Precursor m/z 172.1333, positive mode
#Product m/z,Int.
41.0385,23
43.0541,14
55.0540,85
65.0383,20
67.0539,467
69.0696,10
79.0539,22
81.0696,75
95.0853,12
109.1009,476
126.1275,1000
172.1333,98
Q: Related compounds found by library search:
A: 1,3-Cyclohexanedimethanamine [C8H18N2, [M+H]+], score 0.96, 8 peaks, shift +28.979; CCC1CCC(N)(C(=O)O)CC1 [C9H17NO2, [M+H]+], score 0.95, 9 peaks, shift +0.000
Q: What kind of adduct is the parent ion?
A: [M+H]+
Q: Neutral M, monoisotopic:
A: 171.1259
Q: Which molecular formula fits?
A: C9H17NO2
Q: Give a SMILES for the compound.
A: CC1CCCC(C(N)C(=O)O)C1
Q: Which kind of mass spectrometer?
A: Orbitrap ID-X
Q: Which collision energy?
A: NCE 15/20/30/60 merged
